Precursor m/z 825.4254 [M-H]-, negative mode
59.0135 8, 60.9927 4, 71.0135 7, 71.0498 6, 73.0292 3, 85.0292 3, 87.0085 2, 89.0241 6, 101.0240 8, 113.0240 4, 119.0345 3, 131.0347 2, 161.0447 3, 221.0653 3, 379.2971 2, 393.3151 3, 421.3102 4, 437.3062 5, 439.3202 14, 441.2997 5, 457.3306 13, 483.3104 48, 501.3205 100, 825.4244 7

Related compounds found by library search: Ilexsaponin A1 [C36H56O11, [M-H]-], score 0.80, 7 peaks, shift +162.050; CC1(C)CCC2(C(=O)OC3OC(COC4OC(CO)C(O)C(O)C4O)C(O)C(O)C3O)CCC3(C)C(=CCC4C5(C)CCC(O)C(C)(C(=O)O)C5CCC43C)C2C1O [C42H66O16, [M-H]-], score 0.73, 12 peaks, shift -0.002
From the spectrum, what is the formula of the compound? C42H66O16
Which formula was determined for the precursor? C42H65O16-
Structural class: Lipids and lipid-like molecules > Prenol lipids > Terpene glycosides
Functional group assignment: carboxylic acid; ester; alcohol; glycoside
Candidate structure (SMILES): CC1CCC2(C(=O)OC3OC(COC4OC(CO)C(O)C(O)C4O)C(O)C(O)C3O)CCC3(C)C(=CCC4C5(C)CCC(O)C(C)(C(=O)O)C5CCC43C)C2C1(C)O
Instrument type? Orbitrap ID-X
Energy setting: merged NCE 20/45/60
